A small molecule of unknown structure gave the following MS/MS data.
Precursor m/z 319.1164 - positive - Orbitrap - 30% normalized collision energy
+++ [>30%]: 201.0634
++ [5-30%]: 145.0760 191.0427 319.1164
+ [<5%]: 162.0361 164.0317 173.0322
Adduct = [M+H]+
Formula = C16H13F3N4
Smiles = FC(F)(F)c1cccc(N2CC(n3cnc4ccccc43)C2)n1
